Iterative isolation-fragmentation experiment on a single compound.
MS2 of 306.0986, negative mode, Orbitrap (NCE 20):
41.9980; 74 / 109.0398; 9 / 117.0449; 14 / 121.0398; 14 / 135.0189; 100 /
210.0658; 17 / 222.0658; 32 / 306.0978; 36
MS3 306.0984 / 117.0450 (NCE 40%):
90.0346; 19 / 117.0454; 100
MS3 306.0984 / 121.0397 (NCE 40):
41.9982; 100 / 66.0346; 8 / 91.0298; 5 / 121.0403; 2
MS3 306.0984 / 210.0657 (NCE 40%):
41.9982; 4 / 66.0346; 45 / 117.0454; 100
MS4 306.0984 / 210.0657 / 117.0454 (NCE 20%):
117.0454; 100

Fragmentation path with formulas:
C16H12N5O2-, minus C9H7N3O2 gives C7H5N2-
C16H12N5O2-, minus C4H4N2O gives C12H8N3O-, minus C5H3NO gives C7H5N2-
Adduct	[M-H]-
Formula	C16H13N5O2
Smiles	Cc1nc(Cn2cccc2C(=O)Nc2cccc(C#N)c2)no1
